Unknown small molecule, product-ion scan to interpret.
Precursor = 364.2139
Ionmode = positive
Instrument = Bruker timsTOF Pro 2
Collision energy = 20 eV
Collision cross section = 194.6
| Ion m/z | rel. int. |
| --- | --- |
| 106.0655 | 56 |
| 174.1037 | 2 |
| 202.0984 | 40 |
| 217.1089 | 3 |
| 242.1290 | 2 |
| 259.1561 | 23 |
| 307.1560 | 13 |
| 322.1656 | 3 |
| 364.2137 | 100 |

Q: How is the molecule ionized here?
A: [M+H]+
Q: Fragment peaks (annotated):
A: 259.1561 C14H19N4O+, 202.0984 C11H12N3O+, 106.0655 C7H8N+
Q: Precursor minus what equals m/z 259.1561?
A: C7H7N
Q: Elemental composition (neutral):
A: C21H25N5O
Q: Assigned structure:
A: Cc1cc(C(=O)N(C2CC2)C(C)c2ccccn2)c2cnn(C(C)C)c2n1
